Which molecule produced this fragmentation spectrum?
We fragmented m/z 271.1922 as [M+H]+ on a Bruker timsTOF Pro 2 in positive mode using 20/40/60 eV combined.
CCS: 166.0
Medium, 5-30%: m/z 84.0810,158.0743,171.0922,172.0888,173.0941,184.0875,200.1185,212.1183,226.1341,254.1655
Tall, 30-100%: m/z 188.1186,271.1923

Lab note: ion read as [M+H]+, so M = 271.1922 - 1.0073 = 270.1849 Da.
Candidates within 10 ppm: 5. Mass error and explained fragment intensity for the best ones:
C16H22N4 +1.8 ppm, 82%
C13H23FN4O -2.5 ppm, 36%
C15H27ClN2 -5.0 ppm, 45%
C10H24F2N4O2 -6.7 ppm, 5%
The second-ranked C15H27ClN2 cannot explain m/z 173.0941, whereas C16H22N4 assigns it as C10H11N3+.
Note: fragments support C16H22N4 best. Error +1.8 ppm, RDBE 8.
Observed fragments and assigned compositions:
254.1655 C16H20N3+, loss of ammonia (H3N)
226.1341 C14H16N3+, loss of C2H7N
212.1183 C13H14N3+, loss of C3H9N
200.1185 C12H14N3+, loss of C4H9N
188.1186 C11H14N3+, loss of C5H9N
173.0941 C10H11N3+, loss of C6H12N
172.0888 C10H10N3+, loss of C6H13N
171.0922 C11H11N2+, loss of C5H12N2
84.0810 C5H10N+, loss of C11H13N3; tetrahydropyridinium (piperidine type)
Product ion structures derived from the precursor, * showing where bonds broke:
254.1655 *C1CCCN(c2ncnc3ccc(C(C)C)cc23)C1
188.1186 *N(*)c1ncnc2ccc(C(C)C)cc12
171.0922 *c1ncnc2ccc(C(C)C)cc12
The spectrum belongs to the C16H22N4 compound CC(C)c1ccc2ncnc(N3CCCC(N)C3)c2c1.
